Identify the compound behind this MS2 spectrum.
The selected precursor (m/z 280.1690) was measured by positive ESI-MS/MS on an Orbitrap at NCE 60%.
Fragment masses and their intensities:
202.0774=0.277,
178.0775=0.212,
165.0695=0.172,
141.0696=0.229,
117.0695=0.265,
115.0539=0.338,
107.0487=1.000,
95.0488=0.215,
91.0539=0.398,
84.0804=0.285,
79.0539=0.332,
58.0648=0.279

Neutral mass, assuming [M+H]+: 280.1690 - 1.0073 = 279.1617 Da.
5 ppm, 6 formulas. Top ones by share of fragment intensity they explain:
C11H25N3O3S +0.2 ppm, 25%
C9H19F2N7O -0.7 ppm, 38%
C19H21NO -2.1 ppm, 93%
C14H21F4N +2.5 ppm, 22%
C12H18FN7 +3.4 ppm, 63%
Result: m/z 107.0487 explained (C7H7O+, C19H21NO); not explained (C12H18FN7).
Result: C19H21NO explains the most MS/MS signal at -2.1 ppm, RDBE 10.
Fragment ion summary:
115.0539 C9H7+, loss of C10H15NO
107.0487 C7H7O+, loss of C12H15N
91.0539 C7H7+, loss of C12H15NO; benzyl/tropylium
84.0804 C5H10N+, loss of C14H12O
79.0539 C6H7+, loss of C13H15NO
Bond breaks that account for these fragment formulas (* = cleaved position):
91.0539 *Cc1ccccc1*
Identity: doxepin, C19H21NO, structure CN(C)CCC=C1c2ccccc2COc2ccccc21.
Chemical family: Organoheterocyclic compounds > Benzoxepines > Dibenzoxepines
